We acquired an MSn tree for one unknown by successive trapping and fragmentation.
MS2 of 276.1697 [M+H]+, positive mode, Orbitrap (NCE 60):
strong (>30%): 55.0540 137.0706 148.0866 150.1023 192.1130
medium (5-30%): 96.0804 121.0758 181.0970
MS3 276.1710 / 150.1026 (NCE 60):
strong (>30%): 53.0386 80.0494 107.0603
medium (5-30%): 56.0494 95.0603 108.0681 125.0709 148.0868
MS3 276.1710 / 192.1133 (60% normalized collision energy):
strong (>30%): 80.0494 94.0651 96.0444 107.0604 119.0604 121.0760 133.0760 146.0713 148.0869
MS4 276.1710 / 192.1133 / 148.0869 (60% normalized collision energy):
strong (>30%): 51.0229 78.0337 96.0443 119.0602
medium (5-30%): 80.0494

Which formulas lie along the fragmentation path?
C15H22N3O2+, minus C7H10O2 gives C8H12N3+
C15H22N3O2+, minus C5H8O gives C10H14N3O+, minus C2H4O gives C8H10N3+
Based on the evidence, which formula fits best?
C15H21N3O2
Q: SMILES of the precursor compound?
CN(C(=O)CC1CC1)c1ccc(N2CCOCC2)nc1
